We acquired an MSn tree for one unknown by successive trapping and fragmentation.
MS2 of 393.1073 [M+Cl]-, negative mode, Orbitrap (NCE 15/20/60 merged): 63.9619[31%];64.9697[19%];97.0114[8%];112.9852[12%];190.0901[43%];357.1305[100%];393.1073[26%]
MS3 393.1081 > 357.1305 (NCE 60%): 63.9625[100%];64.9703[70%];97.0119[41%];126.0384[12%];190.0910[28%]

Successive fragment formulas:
C16H26ClN2O3S2- -(ClH)-> C16H25N2O3S2-
Formula	C16H26N2O3S2
Smiles	CC(=O)NCCc1ccc(S(=O)(=O)NC2CCCCCCC2)s1
